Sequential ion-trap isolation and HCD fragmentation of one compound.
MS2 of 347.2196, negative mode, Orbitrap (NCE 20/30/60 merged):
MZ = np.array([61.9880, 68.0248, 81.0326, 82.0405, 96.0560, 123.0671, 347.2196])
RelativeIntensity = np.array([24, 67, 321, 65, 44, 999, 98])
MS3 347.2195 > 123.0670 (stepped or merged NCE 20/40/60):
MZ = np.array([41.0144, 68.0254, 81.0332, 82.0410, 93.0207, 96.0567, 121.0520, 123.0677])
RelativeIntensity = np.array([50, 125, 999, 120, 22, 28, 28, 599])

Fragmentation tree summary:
C17H27N6O2- -(C12H20N2O2)-> C5H7N4-
1. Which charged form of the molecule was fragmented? [M-H]-
2. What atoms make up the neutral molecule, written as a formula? C17H28N6O2
3. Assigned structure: O=C(NCC1(N2CCOCC2)CCCCC1)N1CCn2cnnc2C1
